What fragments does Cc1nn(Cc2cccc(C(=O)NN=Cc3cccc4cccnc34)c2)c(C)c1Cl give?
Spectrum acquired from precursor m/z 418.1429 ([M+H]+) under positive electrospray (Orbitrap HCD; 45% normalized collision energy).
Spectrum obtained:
major (above 30% of base peak):
142.065, 155.060 [C10H7N2+], 160.075, 247.063 [C13H12ClN2O+]
moderate (5-30%):
129.057 [C9H7N+], 134.060 [C8H8NO+], 143.072, 157.075 [C10H9N2+], 184.099 [C12H12N2+], 219.068 [C12H12ClN2+], 232.111, 243.091, 260.108, 265.073, 271.086 [C18H11N2O+], 288.113 [C18H14N3O+]
